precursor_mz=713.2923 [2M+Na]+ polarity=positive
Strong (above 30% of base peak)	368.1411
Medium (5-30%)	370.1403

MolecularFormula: C18H23N3O2S
Rings/DBs: 9
Instrument: Bruker timsTOF Pro 2
CE: 20 eV
CCS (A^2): 273.5
